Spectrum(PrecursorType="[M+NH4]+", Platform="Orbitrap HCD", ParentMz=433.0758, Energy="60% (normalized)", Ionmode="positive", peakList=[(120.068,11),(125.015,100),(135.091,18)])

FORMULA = C16H18ClN3O4S2
PRECURSOR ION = C16H22ClN4O4S2+
FRAGMENTS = 135.091 C8H11N2+; 125.015 C7H6Cl+; 120.068 C7H8N2+
SMILES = CN1c2ccccc2N(CCNS(=O)(=O)Cc2ccc(Cl)cc2)S1(=O)=O
